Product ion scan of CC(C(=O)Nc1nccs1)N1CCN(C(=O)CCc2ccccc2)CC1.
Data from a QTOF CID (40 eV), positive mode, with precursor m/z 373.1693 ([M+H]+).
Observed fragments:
- 70.0652 (I=49)
- 84.0808 (I=26)
- 91.0543 (I=36)
- 98.0845 (I=35)
- 105.0704 (I=197)
- 113.1079 (I=999)
- 176.1081 (I=57)
- 202.1235 (I=181)
- 245.1660 (I=889)
CCS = 180.7
